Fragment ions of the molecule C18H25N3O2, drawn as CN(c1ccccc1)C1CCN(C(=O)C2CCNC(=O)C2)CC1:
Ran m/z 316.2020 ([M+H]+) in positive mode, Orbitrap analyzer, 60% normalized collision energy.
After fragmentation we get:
55.0540 474 C4H7+
56.0493 279 C3H6N+
70.0648 98 C4H8N+
84.0805 999 C5H10N+
98.0598 339 C5H8NO+
109.0758 410 C6H9N2+
125.0707 101 C6H9N2O+
126.0547 342 C6H8NO2+
135.0915 193 C8H11N2+
155.0814 470 C7H11N2O2+
181.0973 126 C9H13N2O2+
209.1289 114 C11H17N2O2+
